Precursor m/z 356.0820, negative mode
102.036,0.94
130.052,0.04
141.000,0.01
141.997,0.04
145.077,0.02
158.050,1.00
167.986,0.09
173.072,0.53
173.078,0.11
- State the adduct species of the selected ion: [M-H]-
- Calculate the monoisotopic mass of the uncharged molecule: 357.0880
- Formulas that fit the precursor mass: C13H13F2N5O5 (+2.2 ppm), C18H16ClN3O3 (+3.5 ppm), C10H20ClN5O5S (+5.3 ppm), C10H17F2N5O5S (-7.2 ppm); 100 CHNOPSFCl formulas within 10 ppm
- Molecular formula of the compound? C18H16ClN3O3
- Major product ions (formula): 173.072 C10H9N2O-; 167.986 C7H3ClNO2-; 102.036 C7H4N-
- Connectivity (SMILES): COc1ccc(NC(=O)Cc2nn(C)c(=O)c3ccccc23)cc1Cl
- Instrument: Bruker timsTOF Pro 2
- Which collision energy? 40 eV
- Collision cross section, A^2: 188.3
